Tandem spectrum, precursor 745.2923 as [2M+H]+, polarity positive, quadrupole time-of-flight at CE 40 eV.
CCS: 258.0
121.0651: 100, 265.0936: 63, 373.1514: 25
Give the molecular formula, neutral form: C18H20N4O5
Identify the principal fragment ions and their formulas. 265.0936 C11H13N4O4+; 121.0651 C8H9O+
SMILES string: COc1ccc(CN2CC(C(=O)Nc3ccn(CC(=O)O)n3)CC2=O)cc1
